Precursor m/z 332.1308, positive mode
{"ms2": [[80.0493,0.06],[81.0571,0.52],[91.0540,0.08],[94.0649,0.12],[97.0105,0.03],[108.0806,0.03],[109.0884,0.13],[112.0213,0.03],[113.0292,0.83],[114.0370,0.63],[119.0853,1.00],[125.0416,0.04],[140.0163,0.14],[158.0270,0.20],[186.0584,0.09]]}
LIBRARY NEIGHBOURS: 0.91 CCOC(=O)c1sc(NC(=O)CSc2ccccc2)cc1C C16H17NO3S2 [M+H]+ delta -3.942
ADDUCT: [M+H]+
FORMULA: C18H21NO3S
FRAGMENTS: 186.0584 C8H12NO2S+; 158.0270 C6H8NO2S+; 140.0163 C6H6NOS+; 125.0416 C7H9S+; 119.0853 C9H11+; 114.0370 C5H8NS+; 113.0292 C5H7NS+; 91.0540 C7H7+
SMILES: CCOC(=O)c1sc(NC(=O)Cc2ccc(C)c(C)c2)cc1C
INSTRUMENT: Orbitrap ID-X
COLLISION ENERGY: NCE 60%
